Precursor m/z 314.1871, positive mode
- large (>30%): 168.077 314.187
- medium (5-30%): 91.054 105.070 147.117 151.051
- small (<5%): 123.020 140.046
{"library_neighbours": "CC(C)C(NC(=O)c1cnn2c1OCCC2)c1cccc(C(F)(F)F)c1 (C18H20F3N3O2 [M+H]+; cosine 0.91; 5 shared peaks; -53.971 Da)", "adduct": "[M+H]+", "formula": "C18H23N3O2", "groups": "amide; benzene ring; pyrazole", "smiles": "CC(C)CC(NC(=O)c1cnn2c1OCCC2)c1ccccc1", "instrument": "Bruker timsTOF Pro 2", "collision_energy": "20 eV", "ccs": "178.8"}
